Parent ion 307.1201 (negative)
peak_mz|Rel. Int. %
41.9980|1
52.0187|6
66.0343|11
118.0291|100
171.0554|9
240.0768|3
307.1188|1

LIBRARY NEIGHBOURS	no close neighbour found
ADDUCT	[M-H]-
FORMULA	C17H16N4O2
PRECURSOR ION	C17H15N4O2-
RDBE	12
SMILES	O=C(NCCn1cccc1)c1[nH]nc2c1COc1ccccc1-2
INSTRUMENT	Orbitrap ID-X
COLLISION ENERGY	45% (normalized)
